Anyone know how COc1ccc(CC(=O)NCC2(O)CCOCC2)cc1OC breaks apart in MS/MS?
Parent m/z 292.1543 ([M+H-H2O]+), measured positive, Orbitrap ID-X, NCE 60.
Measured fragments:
(67.054,12) = C5H7+
(69.070,12) = C5H9+
(79.054,13) = C6H7+
(84.080,10) = C5H10N+
(96.081,13) = C6H10N+
(97.065,36) = C6H9O+
(151.075,100) = C9H11O2+
